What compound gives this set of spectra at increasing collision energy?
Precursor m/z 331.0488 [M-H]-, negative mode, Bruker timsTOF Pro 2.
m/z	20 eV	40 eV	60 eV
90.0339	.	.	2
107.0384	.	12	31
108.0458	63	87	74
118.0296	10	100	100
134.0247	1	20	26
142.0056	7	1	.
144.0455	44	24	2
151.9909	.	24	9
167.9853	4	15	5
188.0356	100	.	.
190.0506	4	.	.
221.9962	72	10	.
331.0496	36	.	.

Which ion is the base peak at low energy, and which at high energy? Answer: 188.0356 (C10H6NO3-) and 118.0296 (C7H4NO-), respectively.
Fragments	221.9962 C10H5ClNO3-; 188.0356 C10H6NO3-; 167.9853 C7H3ClNO2-; 151.9909 C7H3ClNO-; 144.0455 C9H6NO-; 134.0247 C7H4NO2-; 118.0296 C7H4NO-; 108.0458 C6H6NO-
Formula	C16H13ClN2O4
Smiles	O=C(CC1Oc2ccccc2NC1=O)Nc1ccc(O)c(Cl)c1
